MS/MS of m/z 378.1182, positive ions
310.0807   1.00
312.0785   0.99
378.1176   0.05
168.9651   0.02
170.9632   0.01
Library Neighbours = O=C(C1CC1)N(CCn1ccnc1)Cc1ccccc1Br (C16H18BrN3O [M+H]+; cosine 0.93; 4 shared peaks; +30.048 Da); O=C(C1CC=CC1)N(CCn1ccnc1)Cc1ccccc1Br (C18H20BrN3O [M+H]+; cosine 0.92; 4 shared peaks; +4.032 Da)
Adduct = [M+H]+
Formula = C18H24BrN3O
Groups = amide; benzene ring; imidazole; aryl bromide
Smiles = c1cccc(Br)c1CN(CCn1ccnc1)C(=O)CC(C)(C)C
Name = N-[(2-bromophenyl)methyl]-N-[2-(1H-imidazol-1-yl)ethyl]-3,3-dimethylbutanamide
Instrument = Bruker timsTOF Pro 2
Collision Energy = 20 eV
Ccs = 181.0
